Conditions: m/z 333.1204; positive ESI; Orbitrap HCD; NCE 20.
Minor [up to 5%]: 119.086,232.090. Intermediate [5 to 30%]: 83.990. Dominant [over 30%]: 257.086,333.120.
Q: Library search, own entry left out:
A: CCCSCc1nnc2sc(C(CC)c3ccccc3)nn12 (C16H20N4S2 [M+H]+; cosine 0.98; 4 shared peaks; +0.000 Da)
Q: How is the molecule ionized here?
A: [M+H]+
Q: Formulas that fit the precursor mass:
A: C16H20N4S2 (+0.6 ppm), C16H12N8O (-0.9 ppm), C13H21N2O6P (-1.8 ppm); 33 CHNOPSFCl formulas within 5 ppm
Q: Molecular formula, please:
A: C16H20N4S2
Q: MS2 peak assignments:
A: 257.086 C13H13N4S+
Q: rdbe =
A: 9
Q: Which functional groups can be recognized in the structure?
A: thioether, benzene ring
Q: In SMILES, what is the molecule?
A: CCCSCc1nnc2sc(Cc3ccc(C)c(C)c3)nn12
